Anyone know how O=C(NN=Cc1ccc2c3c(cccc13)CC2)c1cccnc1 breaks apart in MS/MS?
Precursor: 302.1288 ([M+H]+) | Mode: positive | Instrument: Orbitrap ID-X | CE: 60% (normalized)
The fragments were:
78.0335 = 131 [C5H4N+]; 79.0413 = 361 [C5H5N+]; 80.0491 = 999 [C5H6N+]; 96.0440 = 156; 105.0444 = 282 [C6H5N2+]; 106.0284 = 119 [C6H4NO+]; 121.0393 = 283 [C6H5N2O+]; 123.0550 = 421 [C6H7N2O+];
148.0503 = 108 [C7H6N3O+]; 153.0697 = 210 [C12H9+]; 180.0807 = 226 [C13H10N+]
